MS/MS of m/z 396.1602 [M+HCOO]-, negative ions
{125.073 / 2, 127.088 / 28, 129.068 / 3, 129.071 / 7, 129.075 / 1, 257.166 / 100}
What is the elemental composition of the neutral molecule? C17H25N3O3S. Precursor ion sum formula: C18H26N3O5S-. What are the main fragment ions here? 257.166 C16H21N2O-; 129.071 C10H9-; 127.088 C6H11N2O-. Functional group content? amide; sulfonamide; benzene ring; piperidine. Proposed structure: CNS(=O)(=O)N1CCC(C(=O)NC2CCc3cc(C)ccc32)CC1. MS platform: Bruker timsTOF Pro 2. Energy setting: 40 eV. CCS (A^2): 193.4.
